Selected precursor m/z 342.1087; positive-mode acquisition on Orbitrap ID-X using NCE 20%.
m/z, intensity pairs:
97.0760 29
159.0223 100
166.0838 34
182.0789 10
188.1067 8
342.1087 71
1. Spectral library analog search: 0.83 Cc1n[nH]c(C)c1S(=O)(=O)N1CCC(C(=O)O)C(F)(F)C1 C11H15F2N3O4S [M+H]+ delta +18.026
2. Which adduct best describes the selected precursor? [M+H]+
3. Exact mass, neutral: 341.1021
4. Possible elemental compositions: C16H21FNO2PS (-0.1 ppm), C7H19ClF3N7OS (+0.5 ppm), C12H18F3N3O3S (-2.0 ppm), C14H16FN3O6 (-2.6 ppm), C10H18ClF2N7S (+3.9 ppm); 37 CHNOPSFCl formulas within 5 ppm
5. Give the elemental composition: C12H18F3N3O3S
6. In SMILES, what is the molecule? Cc1c(S(=O)(=O)N2CCCC(O)(C(F)(F)F)CC2)cnn1C
